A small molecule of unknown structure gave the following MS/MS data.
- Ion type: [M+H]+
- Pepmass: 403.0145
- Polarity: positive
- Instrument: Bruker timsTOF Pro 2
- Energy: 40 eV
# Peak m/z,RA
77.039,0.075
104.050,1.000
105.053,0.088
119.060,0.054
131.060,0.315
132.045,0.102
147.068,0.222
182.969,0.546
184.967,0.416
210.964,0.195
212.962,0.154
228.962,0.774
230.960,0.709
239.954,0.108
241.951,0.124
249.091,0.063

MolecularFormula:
C15H11BrN6O3
What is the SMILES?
O=C(Cn1nnc(-c2ccccc2)n1)Nc1ccc([N+](=O)[O-])cc1Br
